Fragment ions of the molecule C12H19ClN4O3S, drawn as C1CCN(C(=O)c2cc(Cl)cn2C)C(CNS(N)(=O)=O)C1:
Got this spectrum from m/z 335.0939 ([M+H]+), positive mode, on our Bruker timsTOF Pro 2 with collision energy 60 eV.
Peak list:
72.9840 (3) | 78.0342 (24) "C5H4N+" | 87.0001 (31) | 111.9956 (3) "C5H3ClN+" | 114.0109 (49) "C5H5ClN+" | 128.0264 (3) | 142.0060 (100) "C6H5ClNO+" | 146.0720 (3) | 174.1018 (4) | 182.0501 (6) | 202.1356 (5) | 238.1116 (16) "C12H17ClN3+"
